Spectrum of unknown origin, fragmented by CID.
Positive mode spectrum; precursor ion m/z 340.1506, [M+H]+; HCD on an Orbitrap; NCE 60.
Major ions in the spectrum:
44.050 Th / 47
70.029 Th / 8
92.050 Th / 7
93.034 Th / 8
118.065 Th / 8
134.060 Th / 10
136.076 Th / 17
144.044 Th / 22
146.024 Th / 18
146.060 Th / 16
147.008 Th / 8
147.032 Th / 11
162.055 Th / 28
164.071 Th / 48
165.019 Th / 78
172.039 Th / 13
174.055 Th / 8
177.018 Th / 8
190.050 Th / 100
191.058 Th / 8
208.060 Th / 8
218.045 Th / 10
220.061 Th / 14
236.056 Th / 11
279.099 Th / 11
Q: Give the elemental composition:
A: C15H21N3O6
Q: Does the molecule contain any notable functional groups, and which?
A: amide, alcohol, benzene ring
Q: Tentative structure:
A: O=C(NCCO)c1cc(C(=O)NCCO)cc(C(=O)NCCO)c1
